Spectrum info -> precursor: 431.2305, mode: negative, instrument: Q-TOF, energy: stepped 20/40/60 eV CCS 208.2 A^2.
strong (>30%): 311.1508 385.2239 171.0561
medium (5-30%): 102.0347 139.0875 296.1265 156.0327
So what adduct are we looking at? [M+HCOO]-. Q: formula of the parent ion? C22H31N4O5-. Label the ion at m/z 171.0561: C10H7N2O-. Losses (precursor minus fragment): CH2O2 (formic acid from the adduct) to 385.2239. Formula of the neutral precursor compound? C21H30N4O3. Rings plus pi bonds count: 9. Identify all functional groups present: nitrile, urea, carbamate, benzene ring, piperidine. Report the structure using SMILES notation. CN(Cc1ccc(C#N)cc1)C(=O)NCC1CCCCN1C(=O)OC(C)(C)C. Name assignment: tert-butyl 2-[({[(4-cyanophenyl)methyl](methyl)carbamoyl}amino)methyl]piperidine-1-carboxylate.
